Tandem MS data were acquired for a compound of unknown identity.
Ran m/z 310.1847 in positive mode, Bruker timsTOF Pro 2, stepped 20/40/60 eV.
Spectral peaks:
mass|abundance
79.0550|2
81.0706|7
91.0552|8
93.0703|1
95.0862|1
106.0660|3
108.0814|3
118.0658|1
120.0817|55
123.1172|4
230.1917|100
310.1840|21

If [M+H]+ is correct, the neutral compound is 310.1847 - 1.0073 = 309.1774 Da.
Formula: C17H27NO2S, +3.8 ppm, RDBE 5 (one of 15 candidates at 10 ppm).
Product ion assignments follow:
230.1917 C16H24N+, loss of CH4O2S
123.1172 C9H15+, loss of C8H13NO2S
120.0817 C8H10N+, loss of C9H18O2S
106.0660 C7H8N+, loss of C10H20O2S
91.0552 C7H7+, loss of C10H21NO2S; benzyl/tropylium
81.0706 C6H9+, loss of C11H19NO2S
Here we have N-[(3,3-dimethylcyclohexyl)methyl]-2-(methanesulfonylmethyl)aniline, C17H27NO2S, whose SMILES is CC1(C)CCCC(CNc2ccccc2CS(C)(=O)=O)C1.
